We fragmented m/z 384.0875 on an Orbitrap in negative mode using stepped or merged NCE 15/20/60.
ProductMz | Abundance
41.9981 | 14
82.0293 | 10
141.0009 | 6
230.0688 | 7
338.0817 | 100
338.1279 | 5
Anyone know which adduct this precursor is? [M+HCOO]-. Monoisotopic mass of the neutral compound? 339.0889. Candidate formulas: C20H15F2NS (-0.1 ppm), C14H17N3O5S (+1.2 ppm), C9H18ClN7O3S (+3.7 ppm); 46 CHNOPSFCl formulas within 5 ppm. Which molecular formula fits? C14H17N3O5S. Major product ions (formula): 338.0817 C14H16N3O5S-, 141.0009 C6H5O2S-, 82.0293 C4H4NO-, 41.9981 CNO-. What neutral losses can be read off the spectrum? CH2O2 (formic acid from the adduct) to 338.0817. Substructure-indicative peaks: 41.9981 = cyanate. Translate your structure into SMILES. CN(C)S(=O)(=O)c1ccc(C(=O)NC2CCC(=O)NC2=O)cc1.
